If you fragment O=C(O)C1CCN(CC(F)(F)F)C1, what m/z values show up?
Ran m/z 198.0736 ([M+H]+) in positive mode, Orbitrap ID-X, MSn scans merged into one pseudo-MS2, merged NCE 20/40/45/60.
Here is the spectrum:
#|m/e|rel. int.|assignment
1|41.038|3|C3H5+
2|42.034|7|C2H4N+
3|45.033|2|C2H5O+
4|55.054|3|C4H7+
5|67.042|3|C4H5N+
6|68.049|2|C4H6N+
7|69.033|13|C4H5O+
8|80.049|5|C5H6N+
9|92.030|12|C3H4F2N+
10|110.021|31|C3H3F3N+
11|112.037|18|C3H5F3N+
12|150.052|16|C6H7F3N+
13|152.068|77|C6H9F3N+
14|162.052|2|C7H7F3N+
15|180.063|13|C7H9F3NO+
16|198.074|100|C7H11F3NO2+
